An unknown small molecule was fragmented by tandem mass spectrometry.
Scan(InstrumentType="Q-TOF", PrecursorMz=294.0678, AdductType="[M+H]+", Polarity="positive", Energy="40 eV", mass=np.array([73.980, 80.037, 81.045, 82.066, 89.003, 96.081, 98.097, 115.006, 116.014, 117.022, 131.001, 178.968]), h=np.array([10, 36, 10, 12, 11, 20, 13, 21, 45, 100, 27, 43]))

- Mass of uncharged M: 293.0601
- Which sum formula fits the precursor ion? C10H17ClN3O3S+
- Key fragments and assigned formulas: 178.968 C4H4ClN2O2S+; 117.022 C4H6ClN2+; 80.037 C4H4N2+
- Deduce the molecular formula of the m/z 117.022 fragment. C4H6ClN2+
- Which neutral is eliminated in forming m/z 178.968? C6H13NO
- Anyone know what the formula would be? C10H16ClN3O3S
- Unsaturation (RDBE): 4
- Predicted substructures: alcohol, sulfonamide, pyrrolidine, pyrazole, aryl chloride
- Structure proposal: Cn1ncc(Cl)c1S(=O)(=O)N1CC(O)C(C)(C)C1
